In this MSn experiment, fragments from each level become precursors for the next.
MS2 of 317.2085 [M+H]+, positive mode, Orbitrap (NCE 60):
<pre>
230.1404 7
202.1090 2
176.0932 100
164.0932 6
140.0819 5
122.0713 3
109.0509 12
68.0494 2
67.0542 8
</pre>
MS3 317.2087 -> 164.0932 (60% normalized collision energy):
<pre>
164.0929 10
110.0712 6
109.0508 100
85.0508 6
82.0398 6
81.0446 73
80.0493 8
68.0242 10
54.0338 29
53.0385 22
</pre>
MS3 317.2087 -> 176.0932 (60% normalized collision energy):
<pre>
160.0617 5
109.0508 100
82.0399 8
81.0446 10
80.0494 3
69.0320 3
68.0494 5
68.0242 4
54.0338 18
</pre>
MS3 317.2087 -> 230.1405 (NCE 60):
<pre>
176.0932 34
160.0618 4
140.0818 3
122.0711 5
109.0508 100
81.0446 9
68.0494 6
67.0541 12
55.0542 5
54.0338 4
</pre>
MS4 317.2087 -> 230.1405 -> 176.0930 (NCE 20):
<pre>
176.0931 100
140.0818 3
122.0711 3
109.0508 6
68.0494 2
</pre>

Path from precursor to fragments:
C16H25N6O+ -(C9H15NO)-> C7H10N5+
C16H25N6O+ -(C8H15NO)-> C8H10N5+
C16H25N6O+ -(C4H9NO)-> C12H16N5+ -(C4H6)-> C8H10N5+
{"formula": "C16H24N6O", "smiles": "N1(C2CCN(c3c(C)c(C)nc4ncnn34)CC2)CCC(O)C1"}
